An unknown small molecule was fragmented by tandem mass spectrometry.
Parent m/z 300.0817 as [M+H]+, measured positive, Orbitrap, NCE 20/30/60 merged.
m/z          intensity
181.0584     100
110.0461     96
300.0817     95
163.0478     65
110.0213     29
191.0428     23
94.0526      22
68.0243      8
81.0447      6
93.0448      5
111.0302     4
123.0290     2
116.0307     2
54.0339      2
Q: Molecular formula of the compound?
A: C10H8F3N7O
Q: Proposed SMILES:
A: o1nc(-c2ncn[nH]2)nc1Cc1ccn(CC(F)(F)F)n1
